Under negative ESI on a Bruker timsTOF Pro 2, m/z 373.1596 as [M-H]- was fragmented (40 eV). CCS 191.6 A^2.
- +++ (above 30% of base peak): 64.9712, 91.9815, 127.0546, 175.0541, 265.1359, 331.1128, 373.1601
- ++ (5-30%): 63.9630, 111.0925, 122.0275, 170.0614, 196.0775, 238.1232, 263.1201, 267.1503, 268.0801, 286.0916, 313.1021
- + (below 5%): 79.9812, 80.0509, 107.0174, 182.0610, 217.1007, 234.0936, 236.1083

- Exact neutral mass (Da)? 374.1664
- Major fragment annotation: 331.1128 C17H19N2O3S-; 313.1021 C17H17N2O2S-; 267.1503 C17H19N2O-; 265.1359 C17H17N2O-; 175.0541 C6H11N2O2S-; 170.0614 C11H8NO-; 91.9815 CH2NO2S-; 64.9712 HO2S-
- Identify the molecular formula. C20H26N2O3S
- Functional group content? amide; sulfonamide; benzene ring; piperidine
- Any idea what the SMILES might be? CC(C)S(=O)(=O)NCC1CCCN(C(=O)c2cccc3ccccc23)C1
